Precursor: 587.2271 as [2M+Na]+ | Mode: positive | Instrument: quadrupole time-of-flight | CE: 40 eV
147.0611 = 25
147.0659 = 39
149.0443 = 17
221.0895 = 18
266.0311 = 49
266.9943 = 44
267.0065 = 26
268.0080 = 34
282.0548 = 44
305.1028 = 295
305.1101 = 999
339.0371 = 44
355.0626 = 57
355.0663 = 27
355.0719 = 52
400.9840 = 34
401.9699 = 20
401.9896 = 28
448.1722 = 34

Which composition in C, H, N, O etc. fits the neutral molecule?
C11H17F3N2O3
Molecular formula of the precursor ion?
C22H34F6N4NaO6+
What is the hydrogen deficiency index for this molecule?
3
Structural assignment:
CN(CC(F)(F)F)C(=O)CN1CCCCC(O)C1=O
